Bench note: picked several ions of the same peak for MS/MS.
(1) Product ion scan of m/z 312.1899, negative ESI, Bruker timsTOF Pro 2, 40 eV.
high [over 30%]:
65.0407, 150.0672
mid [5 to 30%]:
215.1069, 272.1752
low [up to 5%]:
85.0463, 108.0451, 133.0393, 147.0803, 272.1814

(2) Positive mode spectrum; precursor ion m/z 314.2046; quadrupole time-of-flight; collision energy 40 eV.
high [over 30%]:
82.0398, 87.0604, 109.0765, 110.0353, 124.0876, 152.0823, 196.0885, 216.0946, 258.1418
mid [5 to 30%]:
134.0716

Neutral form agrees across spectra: 313.1972 from 312.1899 as [M-H]-; 313.1973 from 314.2046 as [M+H]+.
Question: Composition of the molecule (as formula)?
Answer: C16H25F2N3O
Question: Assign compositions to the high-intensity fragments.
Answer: from the [M-H]- precursor, 272.1752 C16H22N3O-; 215.1069 C12H13N3O-; 150.0672 C7H8N3O-; 108.0451 C6H6NO-; 85.0463 C5H6F-
Question: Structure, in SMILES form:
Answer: CC(C)Cn1ncc(NC(=O)CC2CC(F)(F)C2)c1C(C)C
